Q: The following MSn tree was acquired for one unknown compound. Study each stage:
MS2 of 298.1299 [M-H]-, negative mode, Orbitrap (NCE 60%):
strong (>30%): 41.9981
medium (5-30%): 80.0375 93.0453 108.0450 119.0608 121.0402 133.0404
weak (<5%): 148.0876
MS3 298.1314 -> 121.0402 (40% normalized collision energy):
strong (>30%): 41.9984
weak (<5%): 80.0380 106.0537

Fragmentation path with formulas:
C15H16N5O2- -(C9H11N3O)-> C6H5N2O-
formula	C15H17N5O2
smiles	NC(=O)c1ccc(C(=O)N2CCCC(c3ncc[nH]3)C2)cn1
name	5-[3-(1H-imidazol-2-yl)piperidine-1-carbonyl]pyridine-2-carboxamide
